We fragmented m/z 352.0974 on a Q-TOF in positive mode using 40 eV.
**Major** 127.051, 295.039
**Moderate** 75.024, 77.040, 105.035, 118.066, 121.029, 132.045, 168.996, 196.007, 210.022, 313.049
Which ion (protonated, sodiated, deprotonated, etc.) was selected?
[M+H]+
Which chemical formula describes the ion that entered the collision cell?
C15H18N3O5S+
MS2 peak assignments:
295.039 C12H11N2O5S+; 196.007 C8H6NO3S+; 168.996 C7H5O3S+; 127.051 C5H7N2O2+; 105.035 C7H5O+
Which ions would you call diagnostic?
105.035 = benzoyl, 77.040 = phenyl
Empirical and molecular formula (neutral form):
C15H17N3O5S
Ring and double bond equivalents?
9
functional_groups:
amide; imide; sulfonamide; benzene ring
Connectivity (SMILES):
c1(C(=O)NC2CC2)cccc(S(=O)(=O)NC2CC(=O)N(C)C2=O)c1
